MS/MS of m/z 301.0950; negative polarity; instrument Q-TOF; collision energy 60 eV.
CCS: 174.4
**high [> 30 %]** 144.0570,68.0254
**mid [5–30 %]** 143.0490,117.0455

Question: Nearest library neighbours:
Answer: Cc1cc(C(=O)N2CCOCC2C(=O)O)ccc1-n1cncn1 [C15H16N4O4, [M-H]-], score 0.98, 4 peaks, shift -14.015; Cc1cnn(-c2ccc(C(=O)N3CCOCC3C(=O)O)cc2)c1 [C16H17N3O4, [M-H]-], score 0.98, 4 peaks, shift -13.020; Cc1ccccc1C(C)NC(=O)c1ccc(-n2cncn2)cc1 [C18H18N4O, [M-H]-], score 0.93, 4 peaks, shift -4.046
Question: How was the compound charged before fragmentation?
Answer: [M-H]-
Question: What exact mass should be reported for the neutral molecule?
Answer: 302.1015
Question: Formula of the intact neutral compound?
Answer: C14H14N4O4
Question: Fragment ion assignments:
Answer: 144.0570 C8H6N3-; 68.0254 C2H2N3-
Question: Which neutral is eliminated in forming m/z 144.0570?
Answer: C6H7NO4
Question: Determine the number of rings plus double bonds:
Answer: 10
Question: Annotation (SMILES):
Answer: O=C(O)C1COCCN1C(=O)c1ccc(-n2cncn2)cc1
